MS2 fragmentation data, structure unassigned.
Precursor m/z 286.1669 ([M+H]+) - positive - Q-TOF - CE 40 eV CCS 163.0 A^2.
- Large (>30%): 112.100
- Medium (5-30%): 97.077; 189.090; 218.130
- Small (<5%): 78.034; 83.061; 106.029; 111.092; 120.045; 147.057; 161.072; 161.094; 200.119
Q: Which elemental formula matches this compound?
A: C15H19N5O
Q: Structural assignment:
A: CCN1CCN(C(=O)c2ccccn2)CC1c1ncc[nH]1
